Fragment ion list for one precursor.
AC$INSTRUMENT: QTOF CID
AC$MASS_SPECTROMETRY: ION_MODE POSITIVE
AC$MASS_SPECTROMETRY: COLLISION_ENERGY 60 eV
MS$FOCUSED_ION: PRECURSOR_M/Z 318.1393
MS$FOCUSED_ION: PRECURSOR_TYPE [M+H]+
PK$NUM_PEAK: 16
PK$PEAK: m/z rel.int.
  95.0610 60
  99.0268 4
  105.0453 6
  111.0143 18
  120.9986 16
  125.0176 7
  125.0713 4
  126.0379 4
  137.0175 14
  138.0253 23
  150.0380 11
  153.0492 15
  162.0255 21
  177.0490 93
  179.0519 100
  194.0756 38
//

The [M+H]+ assignment implies a neutral mass of 318.1393 - 1.0073 = 317.1320 Da.
My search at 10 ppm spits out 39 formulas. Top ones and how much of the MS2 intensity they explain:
C12H20FN5O2S -0.5 ppm, 100%
C13H24N3O2PS -2.1 ppm, 100%
C15H19N5OS +3.1 ppm, 100%
Equal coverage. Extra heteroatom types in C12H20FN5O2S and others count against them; C15H19N5OS stands (+3.1 ppm, RDBE 9).
Subformula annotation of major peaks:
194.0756 C9H12N3S+, loss of C6H8N2O
177.0490 C9H9N2S+, loss of C6H11N3O
162.0255 C8H6N2S+, loss of C7H14N3O
125.0713 C6H9N2O+, loss of C9H11N3S
105.0453 C6H5N2+, loss of C9H15N3OS
95.0610 C5H7N2+, loss of C10H13N3OS
Substructures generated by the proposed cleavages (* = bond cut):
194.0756 *Nc1nc(C)nc2sc(CC)cc12
177.0490 *c1nc(C)nc2sc(CC)cc12
125.0713 *C(CO)c1ccnn1C
105.0453 *CC(*)c1ccnn1C
The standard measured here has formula C15H19N5OS and structure CCc1cc2c(NC(CO)c3ccnn3C)nc(C)nc2s1.
